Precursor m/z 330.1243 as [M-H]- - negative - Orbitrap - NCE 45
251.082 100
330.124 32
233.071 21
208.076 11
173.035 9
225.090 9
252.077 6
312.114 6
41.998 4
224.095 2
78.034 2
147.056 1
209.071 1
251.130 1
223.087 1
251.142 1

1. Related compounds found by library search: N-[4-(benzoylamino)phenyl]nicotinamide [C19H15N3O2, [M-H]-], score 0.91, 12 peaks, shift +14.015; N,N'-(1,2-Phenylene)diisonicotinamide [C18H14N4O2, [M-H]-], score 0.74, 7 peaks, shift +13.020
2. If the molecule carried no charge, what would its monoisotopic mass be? 331.1321
3. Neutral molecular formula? C20H17N3O2
4. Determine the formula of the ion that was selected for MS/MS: C20H16N3O2-
5. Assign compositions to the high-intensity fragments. 251.082 C15H11N2O2-, 233.071 C15H9N2O-, 208.076 C14H10NO-
6. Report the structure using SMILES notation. Cc1cc(NC(=O)c2ccncc2)ccc1NC(=O)c1ccccc1
